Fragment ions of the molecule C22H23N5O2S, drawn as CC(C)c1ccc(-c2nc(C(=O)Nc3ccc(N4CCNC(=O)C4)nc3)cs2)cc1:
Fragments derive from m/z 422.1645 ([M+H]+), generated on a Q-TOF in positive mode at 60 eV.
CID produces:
| m/z | rel. int. |
|---|---|
| 119.0246 | 63 |
| 136.0514 | 111 |
| 148.0508 | 119 |
| 160.0220 | 114 |
| 160.0513 | 159 |
| 162.0378 | 653 |
| 162.0671 | 999 |
| 188.0530 | 53 |
| 189.0611 | 95 |
| 202.0691 | 247 |
| 204.0849 | 380 |
| 230.0639 | 352 |
CCS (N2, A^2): 221.2
